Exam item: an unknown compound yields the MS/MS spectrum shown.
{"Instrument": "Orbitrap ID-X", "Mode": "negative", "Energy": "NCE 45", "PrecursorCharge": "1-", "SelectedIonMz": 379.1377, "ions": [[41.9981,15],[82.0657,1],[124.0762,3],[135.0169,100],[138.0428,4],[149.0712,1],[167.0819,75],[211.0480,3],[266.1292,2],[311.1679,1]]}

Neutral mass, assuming [M-H]-: 379.1377 + 1.0073 = 380.1450 Da.
Of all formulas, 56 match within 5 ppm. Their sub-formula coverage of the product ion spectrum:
C15H20N6O6 +1.4 ppm, 99%
C12H21FN6O7 -1.6 ppm, 99%
C15H28N2O5S2 +2.7 ppm, 99%
C18H19F3N4O2 -2.7 ppm, 99%
Coverage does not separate C18H19F3N4O2 from C15H20N6O6; the formula is C18H19F3N4O2 (-2.7 ppm, RDBE 10).
Formulas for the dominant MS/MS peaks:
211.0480 C10H6F3N2-, loss of C8H12N2O2
167.0819 C8H11N2O2-, loss of C10H7F3N2
138.0428 C6H6N2O2-, loss of C12H12F3N2
135.0169 C4H2F3N2-, loss of C14H16N2O2
41.9981 CNO-, loss of C17H18F3N3O; cyanate
Annotation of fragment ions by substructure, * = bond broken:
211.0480 *c1cccc(-n2nccc2C(F)(F)F)c1
167.0819 *C(=O)NC1(C(=O)NC)CCCC1
135.0169 *n1nccc1C(F)(F)F
ID: CNC(=O)C1(NC(=O)c2cccc(-n3nccc3C(F)(F)F)c2)CCCC1  FORMULA: C18H19F3N4O2
